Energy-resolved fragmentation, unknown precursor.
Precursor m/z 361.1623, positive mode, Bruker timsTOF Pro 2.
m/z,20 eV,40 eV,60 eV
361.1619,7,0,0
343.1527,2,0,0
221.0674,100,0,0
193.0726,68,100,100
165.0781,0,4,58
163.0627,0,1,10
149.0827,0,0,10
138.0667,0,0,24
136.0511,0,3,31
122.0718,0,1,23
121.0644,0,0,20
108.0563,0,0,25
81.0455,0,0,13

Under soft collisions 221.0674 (C9H9N4O3+) leads; under hard collisions 193.0726 (C8H9N4O2+) leads.
adduct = [M+H]+
fragments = 221.0674 C9H9N4O3+, 193.0726 C8H9N4O2+, 165.0781 C7H9N4O+, 149.0827 C7H9N4+, 81.0455 C4H5N2+
formula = C16H20N6O4
smiles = Cn1cnc2c1c(=O)n(CC(=O)NC1CCN(C3CC3)C1=O)c(=O)n2C
